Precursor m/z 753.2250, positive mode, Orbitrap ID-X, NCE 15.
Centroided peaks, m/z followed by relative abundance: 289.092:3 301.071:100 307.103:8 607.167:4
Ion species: [M+H]+. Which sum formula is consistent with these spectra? C34H40O19. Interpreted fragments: 607.167 C28H31O15+, 307.103 C12H19O9+, 301.071 C16H13O6+, 289.092 C12H17O8+. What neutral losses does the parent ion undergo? C6H10O4 (an anhydro-deoxyhexose) to 607.167. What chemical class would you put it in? Flavonoids / Flavonoid glycosides. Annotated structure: COc1cc(O)c2c(=O)c(OC3OC(COC(=O)CC(C)(O)CC(=O)O)C(OC4OC(C)C(O)C(O)C4O)C(O)C3O)c(-c3ccc(O)cc3)oc2c1.
